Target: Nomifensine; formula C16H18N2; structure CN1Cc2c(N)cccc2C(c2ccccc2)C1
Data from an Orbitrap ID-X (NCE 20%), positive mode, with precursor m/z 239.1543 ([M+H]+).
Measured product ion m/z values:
239.154 : 100% "C16H19N2+"; 196.112 : 14% "C14H14N+"; 208.112 : 6% "C15H14N+"; 91.054 : 6% "C7H7+"; 44.049 : 6% "C2H6N+"; 130.065 : 3% "C9H8N+"; 210.128 : 3% "C15H16N+"; 120.081 : 2% "C8H10N+"
